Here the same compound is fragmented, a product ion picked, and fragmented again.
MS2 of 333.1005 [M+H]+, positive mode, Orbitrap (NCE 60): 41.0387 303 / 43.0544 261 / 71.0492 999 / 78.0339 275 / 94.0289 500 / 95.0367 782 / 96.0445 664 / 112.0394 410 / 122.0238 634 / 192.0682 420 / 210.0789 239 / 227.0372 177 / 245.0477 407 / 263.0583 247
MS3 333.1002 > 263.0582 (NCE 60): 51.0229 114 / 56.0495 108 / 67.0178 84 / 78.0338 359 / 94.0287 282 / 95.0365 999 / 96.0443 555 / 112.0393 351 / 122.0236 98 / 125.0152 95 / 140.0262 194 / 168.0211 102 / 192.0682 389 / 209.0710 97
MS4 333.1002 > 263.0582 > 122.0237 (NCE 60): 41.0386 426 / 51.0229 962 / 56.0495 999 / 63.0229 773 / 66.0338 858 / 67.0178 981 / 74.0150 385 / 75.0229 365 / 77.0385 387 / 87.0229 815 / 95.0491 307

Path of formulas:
C17H18ClN2O3+ -(C4H6O)-> C13H12ClN2O2+ -(C7H8ClN)-> C6H4NO2+
Q: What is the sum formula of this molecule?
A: C17H17ClN2O3
Q: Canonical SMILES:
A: Cc1ccc(Cl)cc1NC(=O)c1ccnc(OC2CCOC2)c1
Q: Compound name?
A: N-(5-chloro-2-methylphenyl)-2-(oxolan-3-yloxy)pyridine-4-carboxamide
